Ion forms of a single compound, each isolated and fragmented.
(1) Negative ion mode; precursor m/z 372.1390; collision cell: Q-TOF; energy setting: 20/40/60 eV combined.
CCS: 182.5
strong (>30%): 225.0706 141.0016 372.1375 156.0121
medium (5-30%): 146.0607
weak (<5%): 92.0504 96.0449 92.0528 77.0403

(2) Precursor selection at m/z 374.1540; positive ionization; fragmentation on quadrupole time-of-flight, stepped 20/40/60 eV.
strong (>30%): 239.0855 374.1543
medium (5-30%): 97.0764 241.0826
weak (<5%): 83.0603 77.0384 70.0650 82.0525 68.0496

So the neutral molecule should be 373.1463 from 372.1390 as [M-H]-; 373.1467 from 374.1540 as [M+H]+.
FORMULA	C19H23N3O3S
FRAGMENTS	from the [M-H]- precursor, 225.0706 C10H13N2O2S-, 156.0121 C6H6NO2S-, 146.0607 C9H8NO-, 141.0016 C6H5O2S-, 92.0504 C6H6N-
SMILES	O=C(CCN1CCN(S(=O)(=O)c2ccccc2)CC1)Nc1ccccc1
NAME	3-[4-(benzenesulfonyl)piperazin-1-yl]-N-phenylpropanamide
